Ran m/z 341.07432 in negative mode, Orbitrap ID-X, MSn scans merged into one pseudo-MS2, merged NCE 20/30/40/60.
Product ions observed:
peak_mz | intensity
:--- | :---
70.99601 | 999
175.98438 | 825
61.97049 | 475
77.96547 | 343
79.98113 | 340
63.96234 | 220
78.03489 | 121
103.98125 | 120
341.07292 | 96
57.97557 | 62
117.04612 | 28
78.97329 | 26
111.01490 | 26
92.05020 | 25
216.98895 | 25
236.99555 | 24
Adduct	[M-H]-
Precursor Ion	C13H17N4O3S2-
Formula	C13H18N4O3S2
Rdbe	7
Groups	amide, sulfonamide, thiophene, imidazole
Smiles	Cc1cc(S(N)(=O)=O)sc1C(=O)NCCCn1ccnc1C
